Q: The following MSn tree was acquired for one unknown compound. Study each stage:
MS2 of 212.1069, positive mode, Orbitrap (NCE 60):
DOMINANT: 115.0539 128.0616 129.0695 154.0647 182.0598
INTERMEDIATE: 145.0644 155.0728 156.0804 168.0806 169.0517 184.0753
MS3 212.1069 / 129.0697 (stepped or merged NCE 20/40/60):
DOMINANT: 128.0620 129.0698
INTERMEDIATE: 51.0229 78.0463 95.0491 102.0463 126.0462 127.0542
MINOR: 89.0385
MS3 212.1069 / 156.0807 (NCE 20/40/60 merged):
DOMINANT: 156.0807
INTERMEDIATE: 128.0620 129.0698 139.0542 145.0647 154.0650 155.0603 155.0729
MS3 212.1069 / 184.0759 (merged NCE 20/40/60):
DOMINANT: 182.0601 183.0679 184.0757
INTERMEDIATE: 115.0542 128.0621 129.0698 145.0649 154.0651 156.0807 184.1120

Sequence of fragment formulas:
C14H14NO+, minus C3H4O gives C11H10N+
C14H14NO+, minus C2H4 gives C12H10NO+
{"adduct": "[M+H-H2O]+", "formula": "C14H15NO2", "smiles": "c1cccc(-c2cn(CC)c(C)c2C(=O)O)c1"}
